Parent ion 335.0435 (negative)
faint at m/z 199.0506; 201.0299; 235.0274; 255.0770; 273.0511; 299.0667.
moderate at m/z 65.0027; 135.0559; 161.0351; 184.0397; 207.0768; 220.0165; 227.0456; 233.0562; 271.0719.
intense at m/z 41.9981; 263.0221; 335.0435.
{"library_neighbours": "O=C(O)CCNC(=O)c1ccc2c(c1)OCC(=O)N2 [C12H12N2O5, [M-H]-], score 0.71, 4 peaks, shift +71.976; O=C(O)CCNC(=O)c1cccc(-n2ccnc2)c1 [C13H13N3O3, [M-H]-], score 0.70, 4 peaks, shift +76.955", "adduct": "[M-H]-", "formula": "C15H13ClN2O5", "fragments": "263.0221 C12H8ClN2O3-; 233.0562 C11H9N2O4-; 220.0165 C11H7ClNO2-; 161.0351 C8H5N2O2-; 41.9981 CNO-", "smiles": "O=C(O)CCNC(=O)c1ccc(NC(=O)c2ccc(Cl)o2)cc1", "instrument": "Orbitrap ID-X", "collision_energy": "NCE 20/30/60 merged"}
